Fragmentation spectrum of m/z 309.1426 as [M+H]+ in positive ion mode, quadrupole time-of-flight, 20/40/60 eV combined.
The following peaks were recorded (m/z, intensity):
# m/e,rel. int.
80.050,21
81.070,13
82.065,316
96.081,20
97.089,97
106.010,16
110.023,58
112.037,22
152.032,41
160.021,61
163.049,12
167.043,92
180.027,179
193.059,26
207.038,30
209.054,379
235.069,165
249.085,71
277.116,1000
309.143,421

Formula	C13H19F3N2O3
Smiles	COC1CN(C2CC(=O)N(CC(F)(F)F)C2=O)CCC1C
